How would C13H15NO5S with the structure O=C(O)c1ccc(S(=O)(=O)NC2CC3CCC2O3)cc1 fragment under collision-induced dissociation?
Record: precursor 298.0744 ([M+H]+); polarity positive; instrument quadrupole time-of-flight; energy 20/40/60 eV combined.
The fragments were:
#m/z	Abundance	ion
67.055	0.20	C5H7+
77.039	0.14	C6H5+
79.055	1.00	C6H7+
79.058	0.34
97.065	0.69	C6H9O+
112.052	0.10
113.083	0.10	C6H11NO+
121.029	0.32	C7H5O2+
184.990	0.29	C7H5O4S+
214.020	0.06	C8H8NO4S+
280.066	0.12	C13H14NO4S+
CCS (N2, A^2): 166.1
